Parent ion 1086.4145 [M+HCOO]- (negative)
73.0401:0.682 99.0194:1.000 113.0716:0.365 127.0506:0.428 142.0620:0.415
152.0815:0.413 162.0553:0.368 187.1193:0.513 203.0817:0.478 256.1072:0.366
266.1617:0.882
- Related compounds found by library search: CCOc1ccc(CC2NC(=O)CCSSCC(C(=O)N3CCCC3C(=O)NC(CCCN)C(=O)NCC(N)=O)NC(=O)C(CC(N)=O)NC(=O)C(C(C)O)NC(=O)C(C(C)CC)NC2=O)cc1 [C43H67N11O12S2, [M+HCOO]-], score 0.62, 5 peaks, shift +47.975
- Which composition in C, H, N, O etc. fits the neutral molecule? C45H63N13O12S2
- Write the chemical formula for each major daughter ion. 187.1193 C7H15N4O2-, 99.0194 C3H3N2O2-, 73.0401 C2H5N2O-
- What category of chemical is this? Amino acids, peptides, and analogues
- Title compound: Ornipressin
- What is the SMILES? NCCCC(NC(=O)C1CCCN1C(=O)C1CSSCC(N)C(=O)NC(Cc2ccc(O)cc2)C(=O)NC(Cc2ccccc2)C(=O)NC(CCC(N)=O)C(=O)NC(CC(N)=O)C(=O)N1)C(=O)NCC(N)=O
- MS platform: Orbitrap ID-X
- Energy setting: merged NCE 15/20/60
